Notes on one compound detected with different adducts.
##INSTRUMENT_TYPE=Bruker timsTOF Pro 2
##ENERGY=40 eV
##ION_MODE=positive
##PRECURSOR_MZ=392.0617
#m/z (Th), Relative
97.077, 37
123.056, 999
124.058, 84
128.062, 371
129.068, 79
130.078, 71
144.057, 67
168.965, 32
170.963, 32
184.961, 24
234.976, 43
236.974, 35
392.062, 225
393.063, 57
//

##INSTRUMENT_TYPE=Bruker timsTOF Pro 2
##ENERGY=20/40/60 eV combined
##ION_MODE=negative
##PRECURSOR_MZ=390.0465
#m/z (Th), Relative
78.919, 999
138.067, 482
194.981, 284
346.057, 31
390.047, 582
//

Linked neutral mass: 391.0544 from 392.0617 as [M+H]+, 391.0538 from 390.0465 as [M-H]-
Q: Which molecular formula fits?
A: C17H18BrN3O3
Q: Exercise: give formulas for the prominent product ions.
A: from the [M-H]- precursor, 346.057 C16H17BrN3O-; 194.981 C9H8Br-; 138.067 C6H8N3O-; 78.919 Br-
Q: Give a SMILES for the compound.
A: Cc1cc(C(=O)N2CC(C(=O)O)C(c3ccc(Br)cc3)C2)n(C)n1
